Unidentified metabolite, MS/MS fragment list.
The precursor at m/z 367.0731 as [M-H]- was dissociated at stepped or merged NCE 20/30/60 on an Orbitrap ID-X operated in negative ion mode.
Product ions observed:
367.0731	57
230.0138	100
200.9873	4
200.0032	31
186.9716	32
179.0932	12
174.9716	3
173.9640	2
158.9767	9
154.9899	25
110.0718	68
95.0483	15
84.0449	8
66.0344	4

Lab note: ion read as [M-H]-, so M = 367.0731 + 1.0073 = 368.0804 Da.
Even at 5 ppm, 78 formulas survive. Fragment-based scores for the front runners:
C15H18ClN4O3P -0.3 ppm, 100%
C16H18Cl2N4O2 -0.8 ppm, 100%
C14H14ClFN6O3 +1.0 ppm, 100%
C10H15F2N6O5P -1.6 ppm, 100%
Parsimony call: C16H18Cl2N4O2 (-0.8 ppm, RDBE 9) beats C15H18ClN4O3P, which covers the fragments equally but needs more heteroatom kinds.
Annotated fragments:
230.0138 C10H10Cl2NO-, loss of C6H7N3O
200.0032 C9H8Cl2N-, loss of C7H9N3O2
186.9716 C8H5Cl2O-, loss of C8H12N4O
110.0718 C5H8N3-, loss of C11H9Cl2NO2
95.0483 C4H5N3-, loss of C12H12Cl2NO2
Structure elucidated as Cc1cc(NC(=O)N2CCOC(c3ccc(Cl)c(Cl)c3)C2)n(C)n1; its formula is C16H18Cl2N4O2.
